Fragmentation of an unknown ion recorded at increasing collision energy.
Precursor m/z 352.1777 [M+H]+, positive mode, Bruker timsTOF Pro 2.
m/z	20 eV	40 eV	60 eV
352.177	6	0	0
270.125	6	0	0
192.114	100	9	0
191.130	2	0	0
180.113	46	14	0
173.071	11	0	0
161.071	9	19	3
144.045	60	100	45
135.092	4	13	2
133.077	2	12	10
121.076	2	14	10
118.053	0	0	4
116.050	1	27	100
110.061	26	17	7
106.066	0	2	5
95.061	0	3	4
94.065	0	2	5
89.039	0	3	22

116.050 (C8H6N+) becomes the base peak at high energy, while 192.114 (C10H14N3O+) holds that role at low energy.
Q: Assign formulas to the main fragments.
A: 192.114 C10H14N3O+, 180.113 C9H14N3O+, 173.071 C10H9N2O+, 161.071 C9H9N2O+, 144.045 C9H6NO+, 135.092 C8H11N2+, 133.077 C8H9N2+, 121.076 C7H9N2+
Q: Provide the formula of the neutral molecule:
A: C19H21N5O2
Q: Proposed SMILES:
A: CN1C(=O)CC(CNC(=O)c2cc3ccccn3c2)C1c1cnn(C)c1
